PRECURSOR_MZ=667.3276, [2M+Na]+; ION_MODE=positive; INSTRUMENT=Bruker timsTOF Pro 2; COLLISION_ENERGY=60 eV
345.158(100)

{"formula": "C20H22N2O2", "fragments": "345.158 C20H22N2NaO2+"}
